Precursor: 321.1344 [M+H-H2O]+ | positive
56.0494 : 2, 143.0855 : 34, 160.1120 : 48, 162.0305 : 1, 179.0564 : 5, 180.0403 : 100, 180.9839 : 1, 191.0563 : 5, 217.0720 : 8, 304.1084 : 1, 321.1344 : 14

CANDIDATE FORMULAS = C16H20F2N4S (0.0 ppm), C18H18N4O3 (-0.6 ppm), C12H19N8O2P (+2.5 ppm); 27 CHNOPSFCl formulas within 5 ppm
FORMULA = C18H18N4O3
RDBE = 12
GROUPS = amide; alcohol; benzene ring; pyrazole; pyrimidine
SMILES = O=C(NCC1(C(O)c2ccccc2)CC1)c1c[nH]n2c(=O)ccnc12
INSTRUMENT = Orbitrap ID-X
COLLISION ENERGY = NCE 20%
